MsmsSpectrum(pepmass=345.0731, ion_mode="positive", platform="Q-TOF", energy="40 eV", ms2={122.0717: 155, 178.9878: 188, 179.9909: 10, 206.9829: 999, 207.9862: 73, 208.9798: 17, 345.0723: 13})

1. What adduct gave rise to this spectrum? [M+H]+
2. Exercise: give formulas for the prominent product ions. 206.9829 C8H3ClF3O+; 178.9878 C7H3ClF3+; 122.0717 C6H8N3+
3. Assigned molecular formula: C14H12ClF3N4O
4. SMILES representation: O=C(NCc1nncn1C1CC1)c1cc(Cl)cc(C(F)(F)F)c1
